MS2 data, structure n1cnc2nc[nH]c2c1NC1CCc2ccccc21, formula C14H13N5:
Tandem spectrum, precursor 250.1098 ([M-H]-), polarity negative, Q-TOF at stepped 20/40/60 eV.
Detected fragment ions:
91.0171	28
106.0279	121
132.0321	413
133.0394	812
250.1103	999
